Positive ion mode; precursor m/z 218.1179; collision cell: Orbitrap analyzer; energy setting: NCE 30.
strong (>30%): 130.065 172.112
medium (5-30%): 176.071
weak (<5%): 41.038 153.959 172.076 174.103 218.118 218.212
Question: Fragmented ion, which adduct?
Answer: [M+H]+
Question: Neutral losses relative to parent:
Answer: C3H6 (propene) to 176.071; CH2O2 (formic acid (or H2O + CO)) to 172.112; C4H8O2 (C4H8O2) to 130.065
Question: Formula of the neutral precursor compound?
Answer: C13H15NO2
Question: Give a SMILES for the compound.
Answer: CC(C)n1cc(CC(=O)O)c2ccccc21
